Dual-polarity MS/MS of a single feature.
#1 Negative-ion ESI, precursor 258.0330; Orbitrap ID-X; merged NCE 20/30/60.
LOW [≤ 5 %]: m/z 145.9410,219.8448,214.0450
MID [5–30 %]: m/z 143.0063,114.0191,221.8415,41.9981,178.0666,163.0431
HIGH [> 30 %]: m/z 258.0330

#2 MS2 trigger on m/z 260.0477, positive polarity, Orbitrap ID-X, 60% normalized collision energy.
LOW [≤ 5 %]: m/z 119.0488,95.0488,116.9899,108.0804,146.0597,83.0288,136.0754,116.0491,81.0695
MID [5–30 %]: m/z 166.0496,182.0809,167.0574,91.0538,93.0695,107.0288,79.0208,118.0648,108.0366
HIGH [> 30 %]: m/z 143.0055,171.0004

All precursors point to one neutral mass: 259.0403 from 258.0330 as [M-H]-, 259.0404 from 260.0477 as [M+H]+.
1. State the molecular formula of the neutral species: C11H11ClFNO3
2. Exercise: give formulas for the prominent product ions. from the [M-H]- precursor, 178.0666 C10H9FNO-; 163.0431 C9H6FNO-; 143.0063 C7H5ClF-; 114.0191 C4H4NO3-; 41.9981 CNO-
3. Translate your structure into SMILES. C(C)(NC(=O)c1cc(C)c(F)cc1Cl)C(=O)O
